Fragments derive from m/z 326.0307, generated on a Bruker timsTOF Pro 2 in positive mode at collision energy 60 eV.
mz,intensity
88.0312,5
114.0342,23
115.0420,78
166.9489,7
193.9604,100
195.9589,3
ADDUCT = [M+H]+
FORMULA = C13H13BrFN3O
SMILES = N#Cc1ccc(Br)c(CN2CC(F)CC2C(N)=O)c1
